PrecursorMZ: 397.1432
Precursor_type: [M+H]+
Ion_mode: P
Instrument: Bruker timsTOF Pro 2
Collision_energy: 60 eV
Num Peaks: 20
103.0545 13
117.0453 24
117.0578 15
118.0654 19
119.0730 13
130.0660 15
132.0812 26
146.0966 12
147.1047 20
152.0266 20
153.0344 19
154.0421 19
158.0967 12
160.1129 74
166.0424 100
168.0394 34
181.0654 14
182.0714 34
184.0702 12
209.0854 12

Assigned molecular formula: C21H21ClN4O2. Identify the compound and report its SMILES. CCc1ccc(N2CCN(C(=O)C(=O)Nc3ccc(C#N)cc3)CC2)cc1Cl.
